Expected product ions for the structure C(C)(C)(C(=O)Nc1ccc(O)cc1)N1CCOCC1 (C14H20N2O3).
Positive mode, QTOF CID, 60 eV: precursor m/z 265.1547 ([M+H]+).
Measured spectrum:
# HIGH [over 30%]
84.081 [C5H10N+],128.108 [C7H14NO+]
# MID [5 to 30%]
94.042 [C6H6O+],105.070,150.092 [C9H12NO+]
# LOW [up to 5%]
86.061 [C4H8NO+],93.034 [C6H5O+],108.045 [C6H6NO+],120.045 [C7H6NO+],134.060 [C8H8NO+],135.069 [C8H9NO+]
